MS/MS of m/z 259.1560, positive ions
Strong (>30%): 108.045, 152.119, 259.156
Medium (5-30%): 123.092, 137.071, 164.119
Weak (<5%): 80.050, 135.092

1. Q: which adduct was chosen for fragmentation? [M+H]+
2. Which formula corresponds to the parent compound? C14H18N4O
3. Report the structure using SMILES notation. Cn1cc(C2CCN(Cc3ncccc3O)C2)cn1
4. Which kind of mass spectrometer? Bruker timsTOF Pro 2
5. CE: 20 eV
6. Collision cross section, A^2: 161.9
